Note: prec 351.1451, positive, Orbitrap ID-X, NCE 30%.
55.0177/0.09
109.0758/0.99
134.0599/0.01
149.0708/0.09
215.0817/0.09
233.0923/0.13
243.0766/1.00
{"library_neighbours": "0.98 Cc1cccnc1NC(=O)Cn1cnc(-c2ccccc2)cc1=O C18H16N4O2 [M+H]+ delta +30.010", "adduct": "[M+H]+", "formula": "C19H18N4O3", "fragments": "243.0766 C13H11N2O3+; 215.0817 C12H11N2O2+; 149.0708 C8H9N2O+; 109.0758 C6H9N2+", "smiles": "COc1ccc(-c2cc(=O)n(CC(=O)Nc3cccc(C)n3)cn2)cc1"}
